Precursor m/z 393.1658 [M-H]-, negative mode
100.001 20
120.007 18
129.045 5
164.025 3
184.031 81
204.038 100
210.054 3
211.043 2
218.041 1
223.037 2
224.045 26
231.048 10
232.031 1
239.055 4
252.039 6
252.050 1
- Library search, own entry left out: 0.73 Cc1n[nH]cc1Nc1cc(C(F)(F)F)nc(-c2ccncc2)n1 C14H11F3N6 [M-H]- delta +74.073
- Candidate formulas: C21H31O3PS (-0.2 ppm), C18H21F3N6O (+0.5 ppm), C14H28FN6O2PS (+3.7 ppm), C21H28FO4P (+5.5 ppm); 108 CHNOPSFCl formulas within 10 ppm
- Suggest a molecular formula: C18H21F3N6O
- Parent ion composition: C18H20F3N6O-
- SMILES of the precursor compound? CCN1CCN(C(=O)CNc2cc(C(F)(F)F)nc(-c3cccnc3)n2)CC1
- Which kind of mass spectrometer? Bruker timsTOF Pro 2
- Collision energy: 60 eV
- Collision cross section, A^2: 190.2
